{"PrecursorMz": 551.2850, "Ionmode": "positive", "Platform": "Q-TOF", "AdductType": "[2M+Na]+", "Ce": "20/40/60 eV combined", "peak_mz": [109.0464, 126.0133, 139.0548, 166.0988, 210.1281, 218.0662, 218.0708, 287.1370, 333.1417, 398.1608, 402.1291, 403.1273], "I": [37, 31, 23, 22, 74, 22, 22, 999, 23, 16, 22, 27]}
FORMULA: C14H20N2O3
RDBE: 6
SMILES: COc1cccc(OC(C)CNC(=O)NC2CC2)c1
NAME: 3-cyclopropyl-1-[2-(3-methoxyphenoxy)propyl]urea
